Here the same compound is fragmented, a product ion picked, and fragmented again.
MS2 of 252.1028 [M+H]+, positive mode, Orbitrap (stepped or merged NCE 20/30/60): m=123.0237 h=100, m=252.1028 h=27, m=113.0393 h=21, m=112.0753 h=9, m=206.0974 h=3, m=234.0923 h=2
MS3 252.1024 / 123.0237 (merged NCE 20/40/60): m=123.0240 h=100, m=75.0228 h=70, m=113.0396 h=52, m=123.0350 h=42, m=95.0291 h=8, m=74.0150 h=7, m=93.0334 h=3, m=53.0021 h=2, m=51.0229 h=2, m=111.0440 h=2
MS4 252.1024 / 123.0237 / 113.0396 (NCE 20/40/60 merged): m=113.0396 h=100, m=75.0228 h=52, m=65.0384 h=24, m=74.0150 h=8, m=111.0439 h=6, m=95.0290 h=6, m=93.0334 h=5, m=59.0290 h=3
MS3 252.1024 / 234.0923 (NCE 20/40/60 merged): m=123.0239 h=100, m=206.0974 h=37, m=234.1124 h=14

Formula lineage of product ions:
C13H15FNO3+, minus C6H11NO2 gives C7H4FO+
C13H15FNO3+, minus H2O gives C13H13FNO2+
FORMULA: C13H14FNO3
SMILES: O=C(O)C1CCN(C(=O)c2ccc(F)cc2)CC1
NAME: 1-(4-fluorobenzoyl)piperidine-4-carboxylic acid
